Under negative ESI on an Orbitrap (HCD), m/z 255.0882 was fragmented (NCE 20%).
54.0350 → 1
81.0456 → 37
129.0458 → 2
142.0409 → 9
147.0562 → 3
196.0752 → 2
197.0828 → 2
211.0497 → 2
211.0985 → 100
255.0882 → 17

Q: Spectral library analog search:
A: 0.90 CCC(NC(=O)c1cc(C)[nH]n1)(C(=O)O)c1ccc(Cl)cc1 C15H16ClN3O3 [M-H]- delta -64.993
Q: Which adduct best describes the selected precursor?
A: [M-H]-
Q: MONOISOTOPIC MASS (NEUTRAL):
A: 256.0960
Q: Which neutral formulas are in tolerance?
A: C9H17FO7 (-1.4 ppm), C13H12N4O2 (-2.1 ppm), C10H18F2O3S (+3.9 ppm); 9 CHNOPSFCl formulas within 5 ppm
Q: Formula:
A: C13H12N4O2
Q: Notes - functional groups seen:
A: carboxylic acid, benzene ring, imidazole, pyrazole
Q: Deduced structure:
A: Cn1ccc(-c2nc3ccccc3n2CC(=O)O)n1
